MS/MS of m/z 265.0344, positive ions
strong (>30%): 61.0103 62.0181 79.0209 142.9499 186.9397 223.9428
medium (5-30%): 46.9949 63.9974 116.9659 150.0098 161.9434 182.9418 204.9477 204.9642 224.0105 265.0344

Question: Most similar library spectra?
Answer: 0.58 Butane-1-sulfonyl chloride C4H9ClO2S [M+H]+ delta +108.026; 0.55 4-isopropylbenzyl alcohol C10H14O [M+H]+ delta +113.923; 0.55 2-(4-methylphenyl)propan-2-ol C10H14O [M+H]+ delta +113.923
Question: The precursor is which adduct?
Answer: [M+Na]+
Question: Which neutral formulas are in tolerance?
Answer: C5H12Cl2N6O (+0.9 ppm), C10H11ClN2O3 (-2.6 ppm), C11H6N4O3 (+4.9 ppm); 10 CHNOPSFCl formulas within 5 ppm
Question: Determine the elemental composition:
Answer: C10H11ClN2O3
Question: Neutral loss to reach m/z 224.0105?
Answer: H4NNa
Question: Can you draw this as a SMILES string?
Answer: CN(C)C(=O)Nc1ccc(Cl)c(C(=O)O)c1
Question: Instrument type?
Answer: Orbitrap ID-X
Question: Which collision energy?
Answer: NCE 15/20/60 merged
